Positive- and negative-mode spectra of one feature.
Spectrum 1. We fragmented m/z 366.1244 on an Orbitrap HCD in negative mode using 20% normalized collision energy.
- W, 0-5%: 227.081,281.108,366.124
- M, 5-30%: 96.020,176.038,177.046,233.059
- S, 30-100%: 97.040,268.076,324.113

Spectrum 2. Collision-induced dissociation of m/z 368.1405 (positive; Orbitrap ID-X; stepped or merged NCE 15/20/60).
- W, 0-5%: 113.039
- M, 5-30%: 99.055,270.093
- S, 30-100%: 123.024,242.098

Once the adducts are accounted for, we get 367.1317 from 366.1244 as [M-H]-, 367.1332 from 368.1405 as [M+H]+.
MolecularFormula:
C20H18FN3O3
Determine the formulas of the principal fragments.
from the [M-H]- precursor, 324.113 C18H15FN3O2-, 233.059 C16H9O2-, 227.081 C13H11N2O2-, 97.040 C4H5N2O-
Structural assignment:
Cc1cc(NC(=O)C(Cc2ccccc2)NC(=O)c2ccc(F)cc2)no1
